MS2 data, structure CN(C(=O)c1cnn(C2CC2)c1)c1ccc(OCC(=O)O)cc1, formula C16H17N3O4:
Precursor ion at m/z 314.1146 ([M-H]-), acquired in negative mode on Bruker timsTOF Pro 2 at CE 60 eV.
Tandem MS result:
106.0171   5 C5H2N2O-
106.0299   6 C6H4NO-
106.0662   9 C7H8N-
107.0377   100 C6H5NO-
120.0456   6 C7H6NO-
133.0411   20 C7H5N2O-
134.0248   36 C7H4NO2-
197.0715   8 C12H9N2O-
199.0391   8
200.0464   6
212.0485   5 C11H6N3O2-
240.0788   34 C13H10N3O2-
